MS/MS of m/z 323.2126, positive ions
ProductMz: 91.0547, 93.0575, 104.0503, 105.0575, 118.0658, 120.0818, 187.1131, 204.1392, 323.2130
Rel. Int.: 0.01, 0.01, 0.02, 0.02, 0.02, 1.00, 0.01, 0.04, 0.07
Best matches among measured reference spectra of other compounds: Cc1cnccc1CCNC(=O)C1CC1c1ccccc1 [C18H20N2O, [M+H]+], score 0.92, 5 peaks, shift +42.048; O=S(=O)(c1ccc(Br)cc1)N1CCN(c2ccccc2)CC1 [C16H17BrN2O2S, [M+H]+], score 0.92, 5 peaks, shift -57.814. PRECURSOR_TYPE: [M+H]+. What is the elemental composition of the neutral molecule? C21H26N2O. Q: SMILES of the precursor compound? CC(CNC(=O)c1ccc(C2CCCCC2)cc1)c1ccncc1. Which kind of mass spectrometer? Bruker timsTOF Pro 2. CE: stepped 20/40/60 eV. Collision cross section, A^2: 192.4.
